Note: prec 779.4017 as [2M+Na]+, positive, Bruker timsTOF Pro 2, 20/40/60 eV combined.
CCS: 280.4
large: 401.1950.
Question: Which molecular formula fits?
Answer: C22H26N4O2
Question: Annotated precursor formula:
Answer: C44H52N8NaO4+
Question: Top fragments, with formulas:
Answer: 401.1950 C22H26N4NaO2+
